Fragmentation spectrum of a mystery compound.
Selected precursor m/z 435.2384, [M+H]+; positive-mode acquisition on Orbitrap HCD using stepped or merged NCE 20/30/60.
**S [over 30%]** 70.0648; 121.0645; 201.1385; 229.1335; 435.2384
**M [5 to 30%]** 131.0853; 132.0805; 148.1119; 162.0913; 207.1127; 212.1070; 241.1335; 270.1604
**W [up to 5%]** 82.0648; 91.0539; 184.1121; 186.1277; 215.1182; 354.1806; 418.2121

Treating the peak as [M+H]+ leaves a neutral of 435.2384 - 1.0073 = 434.2311 Da.
Accurate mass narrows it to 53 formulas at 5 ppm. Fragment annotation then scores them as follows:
C20H31ClN8O +0.4 ppm, 100%
C19H31N8O2P +0.8 ppm, 100%
C25H30N4O3 -1.5 ppm, 100%
C18H27FN10O2 +2.0 ppm, 99%
C18H30N10OS -3.1 ppm, 95%
Fragment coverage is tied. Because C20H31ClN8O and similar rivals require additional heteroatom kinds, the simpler C25H30N4O3 is chosen (-1.5 ppm; RDBE 13).
Product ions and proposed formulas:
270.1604 C16H20N3O+, loss of C9H11NO2
229.1335 C14H17N2O+, loss of C11H14N2O2
201.1385 C13H17N2+, loss of C12H14N2O3
121.0645 C8H9O+, loss of C17H22N4O2
70.0648 C4H8N+, loss of C21H23N3O3
Substructures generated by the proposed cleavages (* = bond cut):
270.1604 *CN1CCC2(CC1)N=C(c1ccc(C)c(C)c1)C(=O)N2
121.0645 *Cc1cccc(OC)c1
The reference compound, COc1cccc(CNC(=O)CN2CCC3(CC2)N=C(c2ccc(C)c(C)c2)C(=O)N3)c1, has the formula C25H30N4O3.
